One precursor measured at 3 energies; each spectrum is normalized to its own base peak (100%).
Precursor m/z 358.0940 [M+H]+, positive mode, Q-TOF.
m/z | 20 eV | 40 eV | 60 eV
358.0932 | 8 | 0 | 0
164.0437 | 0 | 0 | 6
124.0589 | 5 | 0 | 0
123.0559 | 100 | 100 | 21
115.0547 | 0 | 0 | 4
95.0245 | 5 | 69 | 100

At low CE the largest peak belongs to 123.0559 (C6H7N2O+); by high CE, 95.0245 (C4H3N2O+) is largest.
1. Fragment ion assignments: 123.0559 C6H7N2O+, 95.0245 C4H3N2O+
2. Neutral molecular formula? C16H15ClF3N3O
3. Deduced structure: CCn1cc(C(=O)NC2(c3cc(C(F)(F)F)ccc3Cl)CC2)cn1
4. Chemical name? N-{1-[2-chloro-5-(trifluoromethyl)phenyl]cyclopropyl}-1-ethyl-1H-pyrazole-4-carboxamide
